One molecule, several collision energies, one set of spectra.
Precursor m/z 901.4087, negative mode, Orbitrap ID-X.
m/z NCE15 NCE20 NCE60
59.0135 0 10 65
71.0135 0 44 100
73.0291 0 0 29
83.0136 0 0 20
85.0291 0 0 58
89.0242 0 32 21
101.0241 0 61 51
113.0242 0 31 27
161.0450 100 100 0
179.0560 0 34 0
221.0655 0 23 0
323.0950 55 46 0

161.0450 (C6H9O5-) is most intense at low collision energy but is overtaken by 71.0135 (C3H3O2-) at high collision energy.
Adduct	[M+HCOO]-
Fragments	221.0655 C8H13O7-, 179.0560 C6H11O6-, 161.0450 C6H9O5-, 113.0242 C5H5O3-, 101.0241 C4H5O3-, 89.0242 C3H5O3-, 85.0291 C4H5O2-, 83.0136 C4H3O2-
Formula	C42H64O18
Class	Organooxygen compounds / Carbohydrates and carbohydrate conjugates
Smiles	C=C1C(C2=CC(=O)OC2)CCC2(O)C1CC1C2CCC2CC(OC3OC(C)C(OC4OC(COC5OC(CO)C(O)C(O)C5O)C(O)C(O)C4O)C(OC)C3O)CCC21C
Main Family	Apocynaceae
